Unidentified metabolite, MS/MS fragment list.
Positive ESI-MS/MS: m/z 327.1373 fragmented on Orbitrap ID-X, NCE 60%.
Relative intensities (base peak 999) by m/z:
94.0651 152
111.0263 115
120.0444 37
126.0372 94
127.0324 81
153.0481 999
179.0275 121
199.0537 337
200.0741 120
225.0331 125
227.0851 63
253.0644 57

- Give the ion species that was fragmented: [M+H]+
- Neutral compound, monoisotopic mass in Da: 326.1300
- Which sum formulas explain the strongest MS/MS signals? 253.0644 C11H13N2O3S+, 227.0851 C10H15N2O2S+, 225.0331 C9H9N2O3S+, 199.0537 C8H11N2O2S+, 179.0275 C8H7N2OS+, 153.0481 C7H9N2S+, 127.0324 C5H7N2S+, 126.0372 C6H8NS+
- Fragment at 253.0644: C11H13N2O3S+
- Neutral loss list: C5H8O2 (C5H8O2 (Boc group as isobutene + CO2)) to 227.0851
- Assigned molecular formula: C15H22N2O4S
- Output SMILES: CCOC(=O)C1CCc2nc(NC(=O)OC(C)(C)C)sc2C1
